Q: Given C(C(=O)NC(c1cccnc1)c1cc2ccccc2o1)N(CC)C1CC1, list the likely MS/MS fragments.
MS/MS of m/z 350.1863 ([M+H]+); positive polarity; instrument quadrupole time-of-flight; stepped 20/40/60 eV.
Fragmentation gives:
large [> 30 %]: 208.076
medium [5–30 %]: 180.081, 152.062
small [≤ 5 %]: 350.187, 207.068, 181.065, 179.073, 98.097
